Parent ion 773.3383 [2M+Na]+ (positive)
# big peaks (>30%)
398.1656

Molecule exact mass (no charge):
375.1758
Neutral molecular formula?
C20H23F2N3O2
Which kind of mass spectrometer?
Bruker timsTOF Pro 2
Collision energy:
40 eV
Collision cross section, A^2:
257.4
